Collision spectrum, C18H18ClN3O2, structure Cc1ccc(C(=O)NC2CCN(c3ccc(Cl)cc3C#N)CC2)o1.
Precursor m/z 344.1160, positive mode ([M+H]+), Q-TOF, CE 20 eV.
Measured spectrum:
109.0294 -- 15 [C6H5O2+]
126.0558 -- 4 [C6H8NO2+]
165.0222 -- 3 [C8H6ClN2+]
192.1023 -- 5 [C11H14NO2+]
217.0535 -- 3 [C12H10ClN2+]
219.0689 -- 100 [C12H12ClN2+]
262.0749 -- 12 [C13H13ClN3O+]
344.1165 -- 86 [C18H19ClN3O2+]
